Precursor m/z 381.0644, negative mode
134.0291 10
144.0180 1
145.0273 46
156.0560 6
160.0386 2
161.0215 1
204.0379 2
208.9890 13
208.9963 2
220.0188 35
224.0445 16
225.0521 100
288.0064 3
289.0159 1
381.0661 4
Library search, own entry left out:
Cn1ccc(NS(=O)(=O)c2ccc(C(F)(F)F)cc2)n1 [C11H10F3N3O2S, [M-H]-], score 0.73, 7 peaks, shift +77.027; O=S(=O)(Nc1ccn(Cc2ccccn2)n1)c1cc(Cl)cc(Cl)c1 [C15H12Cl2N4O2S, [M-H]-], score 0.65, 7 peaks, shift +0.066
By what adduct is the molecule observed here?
[M-H]-
Composition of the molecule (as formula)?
C16H13F3N4O2S
Please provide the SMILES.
O=S(=O)(Nc1ccn(Cc2ccccn2)n1)c1ccccc1C(F)(F)F
MS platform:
Bruker timsTOF Pro 2
Energy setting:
40 eV
CCS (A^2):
179.7
